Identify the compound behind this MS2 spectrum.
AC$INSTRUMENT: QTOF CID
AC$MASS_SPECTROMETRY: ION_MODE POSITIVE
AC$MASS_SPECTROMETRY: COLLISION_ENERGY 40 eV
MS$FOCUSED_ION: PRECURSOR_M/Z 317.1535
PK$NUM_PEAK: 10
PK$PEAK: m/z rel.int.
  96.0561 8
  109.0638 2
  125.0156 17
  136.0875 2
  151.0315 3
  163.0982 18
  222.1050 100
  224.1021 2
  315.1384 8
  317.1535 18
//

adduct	[M+H]+
formula	C17H21ClN4
smiles	CC1(c2cccc(Cl)c2)CCN(Cc2nccc(N)n2)CC1
name	2-{[4-(3-chlorophenyl)-4-methylpiperidin-1-yl]methyl}pyrimidin-4-amine
